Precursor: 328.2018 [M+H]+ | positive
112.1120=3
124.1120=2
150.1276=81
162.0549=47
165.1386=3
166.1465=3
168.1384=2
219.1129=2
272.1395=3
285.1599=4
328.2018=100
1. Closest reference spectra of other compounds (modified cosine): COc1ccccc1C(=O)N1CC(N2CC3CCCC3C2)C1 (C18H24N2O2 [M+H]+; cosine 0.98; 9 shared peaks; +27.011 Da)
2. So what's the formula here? C19H25N3O2
3. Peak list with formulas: 285.1599 C17H21N2O2+, 166.1465 C10H18N2+, 162.0549 C9H8NO2+, 150.1276 C10H16N+, 112.1120 C7H14N+
4. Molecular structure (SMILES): CC(=O)Nc1ccc(C(=O)N2CC(N3CC4CCCC4C3)C2)cc1
5. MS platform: Orbitrap ID-X
6. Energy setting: NCE 20%
